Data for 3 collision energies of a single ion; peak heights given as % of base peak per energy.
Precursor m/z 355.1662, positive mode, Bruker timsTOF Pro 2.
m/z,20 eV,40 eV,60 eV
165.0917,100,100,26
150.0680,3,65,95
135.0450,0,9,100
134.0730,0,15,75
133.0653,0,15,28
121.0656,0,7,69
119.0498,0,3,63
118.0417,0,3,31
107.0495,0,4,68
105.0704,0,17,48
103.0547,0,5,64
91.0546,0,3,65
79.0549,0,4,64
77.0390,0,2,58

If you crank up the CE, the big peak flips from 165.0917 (C10H13O2+) to 135.0450 (C8H7O2+).
- What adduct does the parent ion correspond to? [M+H]+
- Which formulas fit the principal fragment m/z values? 165.0917 C10H13O2+; 150.0680 C9H10O2+; 135.0450 C8H7O2+; 134.0730 C9H10O+; 133.0653 C9H9O+; 121.0656 C8H9O+; 119.0498 C8H7O+; 118.0417 C8H6O+
- Formula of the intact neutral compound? C20H22N2O4
- What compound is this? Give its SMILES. C(Cc1ccc(OC)c(OC)c1)N(C)C(=O)COc1cccc(C#N)c1
